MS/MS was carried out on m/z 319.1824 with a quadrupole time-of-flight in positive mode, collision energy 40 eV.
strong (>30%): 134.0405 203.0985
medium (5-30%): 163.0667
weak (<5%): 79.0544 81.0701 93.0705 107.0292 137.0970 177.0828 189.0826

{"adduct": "[M+H]+", "formula": "C18H23FN2O2", "smiles": "CC1(O)CCOCC1C1CCCN1Cc1cc(C#N)ccc1F"}
